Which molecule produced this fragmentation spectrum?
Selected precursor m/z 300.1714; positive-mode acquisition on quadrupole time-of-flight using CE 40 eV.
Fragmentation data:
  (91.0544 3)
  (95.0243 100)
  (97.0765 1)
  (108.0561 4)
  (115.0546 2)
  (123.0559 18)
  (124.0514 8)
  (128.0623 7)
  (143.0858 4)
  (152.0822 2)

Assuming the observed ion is [M+H]+, M is 300.1714 - 1.0073 = 299.1641 Da.
My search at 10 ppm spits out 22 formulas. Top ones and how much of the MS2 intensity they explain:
C10H21N9S +0.2 ppm, 97%
C14H22FN3O3 -1.3 ppm, 96%
C17H21N3O2 +2.5 ppm, 100%
C10H18FN9O +7.7 ppm, 100%
C12H19F2N7 -9.6 ppm, 100%
Tied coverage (C17H21N3O2 / C12H19F2N7). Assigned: C17H21N3O2 | +2.5 ppm | RDBE 9
My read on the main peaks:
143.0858 C11H11+, loss of C6H11N3O2
128.0623 C10H8+, loss of C7H14N3O2
124.0514 C5H6N3O+, loss of C12H16O
123.0559 C6H7N2O+, loss of C11H15NO
108.0561 C5H6N3+, loss of C12H16O2
95.0243 C4H3N2O+, loss of C13H19NO
These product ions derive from CCn1nccc1C(=O)NCC1CCOC1c1ccccc1, molecular formula C17H21N3O2.
